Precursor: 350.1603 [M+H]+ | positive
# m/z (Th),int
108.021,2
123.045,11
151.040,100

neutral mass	349.1525
formula	C18H23NO6
groups	carboxylic acid; amide; methoxy; benzene ring; morpholine
smiles	COc1cc(C(=O)N2CCOCC2C(=O)O)ccc1OC1CCCC1
instrument	Bruker timsTOF Pro 2
collision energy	40 eV
ccs	188.1
